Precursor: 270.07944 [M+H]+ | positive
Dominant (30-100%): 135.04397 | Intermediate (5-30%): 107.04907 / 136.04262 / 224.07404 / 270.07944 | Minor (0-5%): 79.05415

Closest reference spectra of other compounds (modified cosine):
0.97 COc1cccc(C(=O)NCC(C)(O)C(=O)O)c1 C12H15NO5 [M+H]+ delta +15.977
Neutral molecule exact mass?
269.0722
Which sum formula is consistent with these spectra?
C12H15NO4S
For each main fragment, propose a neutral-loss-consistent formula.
224.07404 C11H14NO2S+, 135.04397 C8H7O2+, 107.04907 C7H7O+
Which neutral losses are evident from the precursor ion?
CH2O2 (formic acid (or H2O + CO)) to 224.07404
Suggested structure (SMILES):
O=C(O)C(c1ccccc1)N1CCS(=O)(=O)CC1
Instrument:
Orbitrap ID-X
Energy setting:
NCE 20%
